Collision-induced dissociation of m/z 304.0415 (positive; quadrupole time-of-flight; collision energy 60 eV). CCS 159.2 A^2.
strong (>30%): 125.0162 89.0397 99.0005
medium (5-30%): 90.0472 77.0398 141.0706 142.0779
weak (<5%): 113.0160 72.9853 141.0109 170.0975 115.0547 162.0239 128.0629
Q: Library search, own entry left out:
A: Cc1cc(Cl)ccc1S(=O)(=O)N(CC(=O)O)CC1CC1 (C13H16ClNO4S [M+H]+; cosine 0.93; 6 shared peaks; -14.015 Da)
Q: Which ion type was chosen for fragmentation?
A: [M+H]+
Q: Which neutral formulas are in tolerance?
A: C8H7F2N7O2S (-2.6 ppm), C12H14ClNO4S (+3.4 ppm), C15H11Cl2N3 (+4.0 ppm), C8H18NO5PS2 (-7.2 ppm), C13H15ClFNS2 (+7.8 ppm); 60 CHNOPSFCl formulas within 10 ppm
Q: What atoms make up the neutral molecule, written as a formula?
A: C12H14ClNO4S
Q: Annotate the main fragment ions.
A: 125.0162 C7H6Cl+, 113.0160 C6H6Cl+, 90.0472 C7H6+, 89.0397 C7H5+, 77.0398 C6H5+
Q: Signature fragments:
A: 125.0162 = chlorobenzyl; 77.0398 = phenyl
Q: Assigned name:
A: 1-(2-chloro-4-methylbenzenesulfonyl)pyrrolidine-3-carboxylic acid
Q: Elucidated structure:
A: c1(C)ccc(S(=O)(=O)N2CCC(C(=O)O)C2)c(Cl)c1
